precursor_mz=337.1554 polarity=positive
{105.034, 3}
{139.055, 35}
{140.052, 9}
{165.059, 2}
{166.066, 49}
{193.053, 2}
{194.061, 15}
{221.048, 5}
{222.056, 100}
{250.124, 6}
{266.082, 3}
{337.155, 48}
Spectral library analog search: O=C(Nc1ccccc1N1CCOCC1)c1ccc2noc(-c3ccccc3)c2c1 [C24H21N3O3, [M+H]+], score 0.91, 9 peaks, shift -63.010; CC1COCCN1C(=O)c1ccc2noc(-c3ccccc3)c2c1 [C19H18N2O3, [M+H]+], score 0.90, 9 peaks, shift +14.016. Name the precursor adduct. [M+H]+. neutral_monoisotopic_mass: 336.1474. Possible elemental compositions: C20H20N2O3 (+2.2 ppm), C7H23Cl2FN10 (+3.9 ppm), C13H17FN8O2 (+6.8 ppm); 53 CHNOPSFCl formulas within 10 ppm. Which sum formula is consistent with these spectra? C20H20N2O3. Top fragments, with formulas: 222.056 C14H8NO2+; 221.048 C14H7NO2+; 194.061 C13H8NO+; 166.066 C12H8N+. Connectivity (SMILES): c12ccc(C(=O)N3CCOC(C)(C)C3)cc1c(-c1ccccc1)on2. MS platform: Bruker timsTOF Pro 2. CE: stepped 20/40/60 eV. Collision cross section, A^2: 183.9.
